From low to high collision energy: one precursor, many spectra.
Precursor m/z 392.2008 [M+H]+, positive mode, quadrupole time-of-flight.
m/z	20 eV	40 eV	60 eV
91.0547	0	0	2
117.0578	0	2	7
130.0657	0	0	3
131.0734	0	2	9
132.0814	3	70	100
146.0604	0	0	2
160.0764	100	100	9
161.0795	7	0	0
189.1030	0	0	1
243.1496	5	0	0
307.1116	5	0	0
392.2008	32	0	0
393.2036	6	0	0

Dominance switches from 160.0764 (C10H10NO+) to 132.0814 (C9H10N+) across the collision energy range.
{"fragments": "160.0764 C10H10NO+; 132.0814 C9H10N+", "formula": "C20H29N3O3S", "smiles": "CN1CCc2ccc(C(=O)N3CCCC(S(=O)(=O)NC4CCCC4)C3)cc21"}
